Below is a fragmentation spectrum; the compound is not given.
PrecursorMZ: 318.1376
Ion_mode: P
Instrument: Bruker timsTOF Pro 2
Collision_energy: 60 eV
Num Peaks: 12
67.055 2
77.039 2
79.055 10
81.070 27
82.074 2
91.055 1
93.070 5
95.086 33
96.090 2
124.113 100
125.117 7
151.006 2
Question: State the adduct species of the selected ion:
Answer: [M+H]+
Question: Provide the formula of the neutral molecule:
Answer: C17H20ClN3O
Question: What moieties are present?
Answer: amide, tertiary amine, nitrile, benzene ring, pyrrolidine, aryl chloride
Question: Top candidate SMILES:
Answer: C12CCCC1CN(CCC(=O)Nc1ccc(C#N)c(Cl)c1)C2
